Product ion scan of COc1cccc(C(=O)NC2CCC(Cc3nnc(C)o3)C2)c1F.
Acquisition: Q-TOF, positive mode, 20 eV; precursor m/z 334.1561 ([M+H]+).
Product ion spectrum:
strong (>30%): 334.1569 [C17H21FN3O3+] 165.1033 153.0357 [C8H6FO2+]
medium (5-30%): 209.0727
weak (<5%): 170.0621 [C8H9FNO2+] 126.0923 [C7H12NO+]
